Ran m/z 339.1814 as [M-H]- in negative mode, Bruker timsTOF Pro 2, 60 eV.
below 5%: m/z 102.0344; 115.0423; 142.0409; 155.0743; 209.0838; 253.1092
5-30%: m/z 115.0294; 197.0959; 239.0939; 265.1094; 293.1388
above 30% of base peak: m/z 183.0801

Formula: C19H24N4O2
Smiles: CCOC1CCCN(C(=O)c2ccc(-c3nc(C4CC4)n[nH]3)cc2)C1
